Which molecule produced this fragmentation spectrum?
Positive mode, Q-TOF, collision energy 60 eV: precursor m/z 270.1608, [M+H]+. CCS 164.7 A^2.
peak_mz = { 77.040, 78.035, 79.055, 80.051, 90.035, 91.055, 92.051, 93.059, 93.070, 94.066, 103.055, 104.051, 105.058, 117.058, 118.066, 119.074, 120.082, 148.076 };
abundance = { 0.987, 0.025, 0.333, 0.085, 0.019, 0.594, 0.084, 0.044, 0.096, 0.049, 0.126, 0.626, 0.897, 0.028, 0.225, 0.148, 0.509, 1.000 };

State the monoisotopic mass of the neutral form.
269.1528
Determine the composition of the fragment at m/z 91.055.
C7H7+
Any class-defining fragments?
77.040 = phenyl
Predicted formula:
C16H19N3O
Which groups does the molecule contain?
amide, aniline nitrogen, benzene ring, pyridine
Deduced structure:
CN(Cc1ccccn1)C(=O)c1ccc(N(C)C)cc1
Name:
4-(dimethylamino)-N-methyl-N-[(pyridin-2-yl)methyl]benzamide
